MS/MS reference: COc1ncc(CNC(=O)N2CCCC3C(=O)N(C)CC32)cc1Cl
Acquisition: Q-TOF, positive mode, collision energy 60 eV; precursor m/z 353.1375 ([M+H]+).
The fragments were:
87.000:100 96.044:13 96.081:28 114.995:13 124.076:22 126.091:20 128.027:14 138.091:13 142.005:26 153.102:14 155.118:13 156.021:39 184.004:16 199.027:19
